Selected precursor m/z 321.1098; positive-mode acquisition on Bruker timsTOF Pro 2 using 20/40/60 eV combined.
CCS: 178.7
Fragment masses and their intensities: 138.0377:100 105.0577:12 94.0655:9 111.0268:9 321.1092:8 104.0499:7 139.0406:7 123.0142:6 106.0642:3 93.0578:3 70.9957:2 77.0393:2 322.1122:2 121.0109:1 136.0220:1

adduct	[M+H]+
formula	C16H20N2OS2
name	[(3S,4R)-1-[(2-cyclopropyl-1,3-thiazol-5-yl)methyl]-4-(thiophen-3-yl)pyrrolidin-3-yl]methanol
smiles	OCC1CN(Cc2cnc(C3CC3)s2)CC1c1ccsc1
